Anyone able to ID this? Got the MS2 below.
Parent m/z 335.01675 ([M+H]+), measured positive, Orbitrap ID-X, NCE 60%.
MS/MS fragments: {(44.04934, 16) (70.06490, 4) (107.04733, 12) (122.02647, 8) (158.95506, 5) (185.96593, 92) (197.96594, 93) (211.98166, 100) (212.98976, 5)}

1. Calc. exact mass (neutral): 334.0099
2. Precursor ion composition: C10H16BrN4O2S+
3. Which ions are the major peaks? 211.98166 C7H7BrN3+; 197.96594 C6H5BrN3+; 185.96593 C5H5BrN3+
4. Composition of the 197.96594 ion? C6H5BrN3+
5. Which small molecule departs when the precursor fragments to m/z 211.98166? C3H9NO2S
6. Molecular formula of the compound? C10H15BrN4O2S
7. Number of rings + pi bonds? 5
8. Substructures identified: sulfonamide, pyrimidine, aryl bromide
9. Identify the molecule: N-{[1-(5-bromopyrimidin-2-yl)azetidin-3-yl]methyl}-N-methylmethanesulfonamide
10. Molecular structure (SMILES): CN(CC1CN(c2ncc(Br)cn2)C1)S(C)(=O)=O
